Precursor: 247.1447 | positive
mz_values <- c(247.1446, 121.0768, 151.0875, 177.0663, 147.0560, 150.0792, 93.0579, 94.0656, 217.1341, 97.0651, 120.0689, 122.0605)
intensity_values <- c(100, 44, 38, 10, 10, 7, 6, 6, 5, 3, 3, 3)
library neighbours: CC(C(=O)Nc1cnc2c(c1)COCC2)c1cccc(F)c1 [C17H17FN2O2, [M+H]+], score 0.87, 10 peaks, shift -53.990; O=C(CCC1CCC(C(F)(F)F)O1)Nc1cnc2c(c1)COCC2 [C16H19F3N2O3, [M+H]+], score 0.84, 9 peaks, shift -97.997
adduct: [M+H]+
formula: C14H18N2O2
precursor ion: C14H19N2O2+
fragments: 217.1341 C13H17N2O+, 177.0663 C9H9N2O2+, 151.0875 C8H11N2O+, 150.0792 C8H10N2O+, 147.0560 C8H7N2O+, 121.0768 C7H9N2+, 94.0656 C6H8N+, 93.0579 C6H7N+
neutral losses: CH2O (formaldehyde) to 217.1341
groups: amide; pyridine
name: (1S)-2,2-dimethyl-N-{5H,7H,8H-pyrano[4,3-b]pyridin-3-yl}cyclopropane-1-carboxamide
smiles: CC1(C)CC1C(=O)Nc1cnc2c(c1)COCC2
instrument: Bruker timsTOF Pro 2
collision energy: 20/40/60 eV combined
ccs: 163.4
